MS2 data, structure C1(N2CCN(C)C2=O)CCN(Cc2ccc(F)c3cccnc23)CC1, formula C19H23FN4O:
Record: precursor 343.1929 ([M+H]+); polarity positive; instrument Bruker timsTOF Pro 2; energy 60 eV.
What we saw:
major (over 30%)	160.056
moderate (5 to 30%)	133.045,134.041,140.050,159.048
